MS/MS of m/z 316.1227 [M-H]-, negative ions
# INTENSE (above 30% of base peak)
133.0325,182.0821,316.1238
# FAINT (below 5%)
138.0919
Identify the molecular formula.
C14H23NO5S
SMILES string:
C(=O)(CCS(=O)(=O)C1CCCC1)N1CCC(C)(C(=O)O)C1
Which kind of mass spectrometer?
Bruker timsTOF Pro 2
Energy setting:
20 eV
Collision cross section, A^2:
170.5
